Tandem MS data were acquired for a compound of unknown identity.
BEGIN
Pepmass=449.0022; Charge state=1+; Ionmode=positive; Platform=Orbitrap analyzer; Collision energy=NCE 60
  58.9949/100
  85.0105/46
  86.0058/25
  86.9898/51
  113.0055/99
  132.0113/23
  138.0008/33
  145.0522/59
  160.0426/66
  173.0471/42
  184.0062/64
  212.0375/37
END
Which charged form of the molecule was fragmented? [M+H]+. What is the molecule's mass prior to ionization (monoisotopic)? 447.9954. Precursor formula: C15H18IN2O4S+. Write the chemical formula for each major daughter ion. 184.0062 C7H6NO3S+, 160.0426 C6H10NO2S+, 145.0522 C9H7NO+, 113.0055 C5H5OS+, 58.9949 C2H3S+. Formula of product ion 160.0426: C6H10NO2S+. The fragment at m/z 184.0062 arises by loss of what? C8H12INO. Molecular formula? C15H17IN2O4S. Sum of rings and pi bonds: 8. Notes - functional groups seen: ester; imide; primary amine; thioether; benzene ring. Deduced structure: CCOC(=O)C(N)CSC1CC(=O)N(c2ccc(I)cc2)C1=O.
